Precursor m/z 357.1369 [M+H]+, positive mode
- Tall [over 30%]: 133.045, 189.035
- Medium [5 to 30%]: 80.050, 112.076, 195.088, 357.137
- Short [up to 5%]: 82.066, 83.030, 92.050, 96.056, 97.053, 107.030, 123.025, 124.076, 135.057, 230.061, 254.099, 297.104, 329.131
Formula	C18H17FN4O3
Fragments	189.035 C11H6FO2+; 133.045 C9H6F+; 112.076 C6H10NO+
Smiles	COC1CN(C(=O)c2ccc(-c3ccccc3F)o2)CC1c1c[nH]nn1
Instrument	Bruker timsTOF Pro 2
Collision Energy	stepped 20/40/60 eV
Ccs	185.1
